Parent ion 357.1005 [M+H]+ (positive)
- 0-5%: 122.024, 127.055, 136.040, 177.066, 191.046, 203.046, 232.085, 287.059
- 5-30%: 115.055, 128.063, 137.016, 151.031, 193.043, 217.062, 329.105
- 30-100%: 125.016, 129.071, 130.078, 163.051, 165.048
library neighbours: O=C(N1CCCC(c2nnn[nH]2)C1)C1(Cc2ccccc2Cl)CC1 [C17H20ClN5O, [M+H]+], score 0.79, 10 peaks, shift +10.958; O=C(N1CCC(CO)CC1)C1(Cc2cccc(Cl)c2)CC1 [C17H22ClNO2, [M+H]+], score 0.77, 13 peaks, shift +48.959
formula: C19H17ClN2O3
fragments: 193.043 C11H10ClO+; 163.051 C8H7N2O2+; 151.031 C9H8Cl+; 137.016 C8H6Cl+; 130.078 C10H10+; 129.071 C10H9+; 128.063 C10H8+; 125.016 C7H6Cl+
smiles: C(=O)(Nc1ccc2oc(=O)n(C)c2c1)C1(Cc2ccccc2Cl)CC1
instrument: Bruker timsTOF Pro 2
collision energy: 40 eV
ccs: 183.6
